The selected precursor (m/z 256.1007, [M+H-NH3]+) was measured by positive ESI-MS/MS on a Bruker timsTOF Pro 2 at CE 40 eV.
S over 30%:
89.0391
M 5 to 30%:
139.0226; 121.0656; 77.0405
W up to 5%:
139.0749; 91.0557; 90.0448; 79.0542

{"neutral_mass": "272.1195", "precursor_ion": "C12H18NO3S+", "fragments": "139.0226 C7H7OS+; 121.0656 C8H9O+; 91.0557 C7H7+; 89.0391 C7H5+; 79.0542 C6H7+", "diagnostic_ions": "91.0557 = benzyl/tropylium", "formula": "C12H20N2O3S", "rdbe": "4", "groups": "methoxy, primary amine, sulfonamide, benzene ring", "smiles": "COCc1cccc(S(=O)(=O)NCC(C)(C)N)c1"}
